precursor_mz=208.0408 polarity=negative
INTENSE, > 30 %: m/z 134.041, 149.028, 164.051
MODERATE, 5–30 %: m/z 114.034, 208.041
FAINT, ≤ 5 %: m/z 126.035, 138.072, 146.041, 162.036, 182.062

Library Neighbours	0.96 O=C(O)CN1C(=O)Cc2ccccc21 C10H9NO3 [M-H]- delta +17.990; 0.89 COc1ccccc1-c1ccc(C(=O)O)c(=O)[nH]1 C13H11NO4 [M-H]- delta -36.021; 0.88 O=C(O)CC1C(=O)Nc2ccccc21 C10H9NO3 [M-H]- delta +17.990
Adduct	[M-H]-
Formula	C10H8FNO3
Smiles	O=C(O)CN1C(=O)Cc2cc(F)ccc21
Instrument	Orbitrap ID-X
Collision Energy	merged NCE 20/30/60
